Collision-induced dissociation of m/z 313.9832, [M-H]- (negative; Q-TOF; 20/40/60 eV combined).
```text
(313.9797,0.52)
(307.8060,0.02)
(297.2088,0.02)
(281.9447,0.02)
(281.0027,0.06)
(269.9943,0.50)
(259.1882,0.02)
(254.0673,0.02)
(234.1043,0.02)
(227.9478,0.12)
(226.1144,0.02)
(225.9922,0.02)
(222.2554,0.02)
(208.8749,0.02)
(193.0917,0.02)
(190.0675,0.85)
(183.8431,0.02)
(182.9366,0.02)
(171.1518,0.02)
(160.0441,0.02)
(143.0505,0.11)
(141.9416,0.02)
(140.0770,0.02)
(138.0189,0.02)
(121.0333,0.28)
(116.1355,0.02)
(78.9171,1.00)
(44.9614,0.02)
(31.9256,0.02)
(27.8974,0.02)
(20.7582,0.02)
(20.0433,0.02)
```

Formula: C12H11BrFNO3
Precursor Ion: C12H10BrFNO3-
Groups: carboxylic acid, amide, benzene ring, aryl fluoride, aryl bromide
Smiles: O=C(O)C1CC1C(=O)NCc1ccc(Br)c(F)c1
